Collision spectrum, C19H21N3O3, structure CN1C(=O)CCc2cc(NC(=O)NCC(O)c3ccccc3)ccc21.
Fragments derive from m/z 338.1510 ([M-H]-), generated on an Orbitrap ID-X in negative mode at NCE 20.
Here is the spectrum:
over 30%: m/z 162.056 [C9H8NO2-]
5 to 30%: m/z 175.088 [C10H11N2O-]	41.998 [CNO-]
up to 5%: m/z 134.061 [C8H8NO-]	121.030
